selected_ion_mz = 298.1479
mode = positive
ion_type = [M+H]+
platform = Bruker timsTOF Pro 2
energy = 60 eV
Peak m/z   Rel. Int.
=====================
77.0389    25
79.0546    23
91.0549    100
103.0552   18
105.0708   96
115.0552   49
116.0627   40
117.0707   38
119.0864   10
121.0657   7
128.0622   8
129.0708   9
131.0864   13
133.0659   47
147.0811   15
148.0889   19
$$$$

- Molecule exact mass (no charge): 297.1399
- The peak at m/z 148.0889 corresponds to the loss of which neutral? C5H12NO2S
- Which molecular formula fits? C15H23NO3S
- how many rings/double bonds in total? 5
- Structure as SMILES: COc1cc(C)c(S(=O)(=O)N2CCCC2)cc1C(C)C
